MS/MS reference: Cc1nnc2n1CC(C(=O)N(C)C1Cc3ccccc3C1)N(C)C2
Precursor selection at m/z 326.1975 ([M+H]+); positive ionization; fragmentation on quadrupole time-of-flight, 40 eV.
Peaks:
# <5%
82.066 [C5H8N+], 84.056 [C3H6N3+], 86.061 [C4H8NO+], 115.055 [C9H7+], 123.092 [C7H11N2+], 134.072 [C7H8N3+], 179.094 [C8H11N4O+], 326.199 [C18H24N5O+]
# 5-30%
110.072 [C5H8N3+], 117.071 [C9H9+], 125.083 [C5H9N4+]
# >30%
151.098 [C7H11N4+]
CCS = 180.9
